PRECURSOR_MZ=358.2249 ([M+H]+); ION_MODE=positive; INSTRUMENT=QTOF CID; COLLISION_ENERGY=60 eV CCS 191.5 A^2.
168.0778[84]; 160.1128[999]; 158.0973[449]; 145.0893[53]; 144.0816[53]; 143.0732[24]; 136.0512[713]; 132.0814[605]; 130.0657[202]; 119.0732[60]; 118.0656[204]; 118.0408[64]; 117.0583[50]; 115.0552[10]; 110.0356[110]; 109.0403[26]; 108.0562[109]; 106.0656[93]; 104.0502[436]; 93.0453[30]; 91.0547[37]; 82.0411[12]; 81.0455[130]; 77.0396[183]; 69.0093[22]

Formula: C19H27N5O2
Smiles: COCCn1ccc(NC(=O)N(C)C2CCCN(c3ccccc3)C2)n1
